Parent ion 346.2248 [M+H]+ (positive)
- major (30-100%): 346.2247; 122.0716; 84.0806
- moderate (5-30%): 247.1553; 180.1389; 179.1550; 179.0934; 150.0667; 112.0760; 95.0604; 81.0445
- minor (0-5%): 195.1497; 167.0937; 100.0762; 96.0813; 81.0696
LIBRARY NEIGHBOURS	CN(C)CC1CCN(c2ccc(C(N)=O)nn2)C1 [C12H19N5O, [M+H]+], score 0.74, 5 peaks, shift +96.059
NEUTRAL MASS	345.2165
CANDIDATE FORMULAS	C15H28FN5O3 (-0.3 ppm), C18H27N5O2 (+3.0 ppm), C12H29F2N5O4 (-3.6 ppm), C18H35NOS2 (+4.4 ppm), C17H31NO6 (+6.9 ppm); 17 CHNOPSFCl formulas within 10 ppm
FORMULA	C18H27N5O2
FRAGMENTS	122.0716 C6H8N3+, 112.0760 C6H10NO+, 84.0806 C5H10N+
SMILES	CNc1nc(C)cc(C(=O)N2CCC(CN3CCCCC3=O)CC2)n1
INSTRUMENT	Bruker timsTOF Pro 2
COLLISION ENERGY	40 eV
CCS	182.6
